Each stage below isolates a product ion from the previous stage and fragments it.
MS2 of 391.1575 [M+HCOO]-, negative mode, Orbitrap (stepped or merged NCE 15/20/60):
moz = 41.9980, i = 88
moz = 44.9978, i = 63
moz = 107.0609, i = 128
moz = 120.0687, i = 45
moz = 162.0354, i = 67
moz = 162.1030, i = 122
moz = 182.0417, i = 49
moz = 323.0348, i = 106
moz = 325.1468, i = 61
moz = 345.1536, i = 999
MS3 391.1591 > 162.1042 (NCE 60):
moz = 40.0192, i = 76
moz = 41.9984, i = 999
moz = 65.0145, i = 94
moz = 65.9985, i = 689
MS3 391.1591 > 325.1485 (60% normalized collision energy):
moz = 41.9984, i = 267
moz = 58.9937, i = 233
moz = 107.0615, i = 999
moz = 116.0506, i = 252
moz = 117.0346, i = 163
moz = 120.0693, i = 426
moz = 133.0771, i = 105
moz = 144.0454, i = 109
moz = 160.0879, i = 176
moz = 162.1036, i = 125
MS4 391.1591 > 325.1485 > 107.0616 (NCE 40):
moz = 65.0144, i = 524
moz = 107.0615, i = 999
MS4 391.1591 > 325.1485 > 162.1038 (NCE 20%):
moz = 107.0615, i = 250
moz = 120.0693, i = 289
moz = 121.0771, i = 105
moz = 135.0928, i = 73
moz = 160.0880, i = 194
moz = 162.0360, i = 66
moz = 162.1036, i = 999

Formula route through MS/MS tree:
C19H21F2N4O3- -(C10H9F2NO3)-> C9H12N3-
Formula:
C18H20F2N4O
Structure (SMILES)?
O=C(NC(c1ccccc1)C(F)F)N1CCn2nc(C3CC3)cc2C1
